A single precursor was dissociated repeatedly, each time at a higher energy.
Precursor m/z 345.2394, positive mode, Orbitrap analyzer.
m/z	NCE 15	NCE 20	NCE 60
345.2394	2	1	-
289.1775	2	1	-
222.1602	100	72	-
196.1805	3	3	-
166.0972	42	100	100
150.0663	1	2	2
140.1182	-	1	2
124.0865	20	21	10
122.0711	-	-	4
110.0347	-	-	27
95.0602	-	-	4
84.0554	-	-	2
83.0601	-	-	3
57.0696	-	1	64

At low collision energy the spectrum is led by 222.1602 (C12H20N3O+); at high energy, 166.0972 (C8H12N3O+) takes over.
{"adduct": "[M+H]+", "formula": "C18H28N6O", "smiles": "c1c(C(C)(C)C)nn(C(C)(C)C)c1NC(=O)NCc1ccnc(C)n1"}
